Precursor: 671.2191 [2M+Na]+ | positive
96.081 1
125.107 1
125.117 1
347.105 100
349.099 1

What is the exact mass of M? 324.1144
Formula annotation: C15H20N2O4S
Functional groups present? ester, methoxy, tertiary amine, sulfonamide, benzene ring, piperazine
Resolved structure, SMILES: COC(=O)c1ccccc1S(=O)(=O)N1CCN(C2CC2)CC1
Which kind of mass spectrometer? Bruker timsTOF Pro 2
CE: 60 eV
CCS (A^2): 257.8
